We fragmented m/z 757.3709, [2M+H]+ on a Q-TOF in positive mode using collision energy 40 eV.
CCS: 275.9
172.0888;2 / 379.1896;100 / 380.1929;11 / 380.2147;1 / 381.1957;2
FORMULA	C20H22N6O2
PRECURSOR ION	C40H45N12O4+
NAME	6-[(3S)-3-({[3,4'-bipyridin]-6-yl}amino)pyrrolidin-1-yl]-1,3-dimethyl-1,2,3,4-tetrahydropyrimidine-2,4-dione
SMILES	Cn1c(N2CCC(Nc3ccc(-c4ccncc4)cn3)C2)cc(=O)n(C)c1=O
